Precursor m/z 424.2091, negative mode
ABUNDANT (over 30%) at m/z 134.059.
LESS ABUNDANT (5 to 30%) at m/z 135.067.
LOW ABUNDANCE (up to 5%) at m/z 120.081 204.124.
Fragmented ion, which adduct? [M+HCOO]-. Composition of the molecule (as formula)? C20H25N7O. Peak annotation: 204.124 C10H14N5-; 135.067 C6H7N4-; 134.059 C6H6N4-. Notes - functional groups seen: urea; benzene ring; piperazine. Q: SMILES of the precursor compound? CCc1ccc(NC(=O)N2CCN(c3cnn4c(CC)nnc4c3)CC2)cc1. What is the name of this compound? 4-{3-ETHYL-[1,2,4]TRIAZOLO[4,3-B]PYRIDAZIN-7-YL}-N-(4-ETHYLPHENYL)PIPERAZINE-1-CARBOXAMIDE. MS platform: Orbitrap ID-X. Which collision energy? NCE 60.
